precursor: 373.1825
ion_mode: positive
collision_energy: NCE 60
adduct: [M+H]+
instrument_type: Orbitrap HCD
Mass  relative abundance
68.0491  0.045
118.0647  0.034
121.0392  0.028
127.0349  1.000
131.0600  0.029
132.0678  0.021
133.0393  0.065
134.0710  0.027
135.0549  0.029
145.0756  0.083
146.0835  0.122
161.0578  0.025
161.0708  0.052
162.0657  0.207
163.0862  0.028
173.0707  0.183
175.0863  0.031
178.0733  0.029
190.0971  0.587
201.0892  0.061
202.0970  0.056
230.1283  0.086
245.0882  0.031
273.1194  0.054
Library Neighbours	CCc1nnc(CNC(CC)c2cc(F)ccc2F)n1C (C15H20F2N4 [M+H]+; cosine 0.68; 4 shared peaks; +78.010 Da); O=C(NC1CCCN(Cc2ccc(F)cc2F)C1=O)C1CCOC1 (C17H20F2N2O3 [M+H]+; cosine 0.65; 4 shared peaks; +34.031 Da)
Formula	C20H22F2N4O
Precursor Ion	C20H23F2N4O+
Fragments	190.0971 C10H12N3O+, 162.0657 C8H8N3O+, 127.0349 C7H5F2+
Name	N-CYCLOPROPYL-6-(3-{[(3,4-DIFLUOROPHENYL)METHYL]AMINO}PYRROLIDIN-1-YL)PYRIDINE-3-CARBOXAMIDE
Smiles	Fc1ccc(CNC2CCN(c3ccc(C(=O)NC4CC4)cn3)C2)cc1F
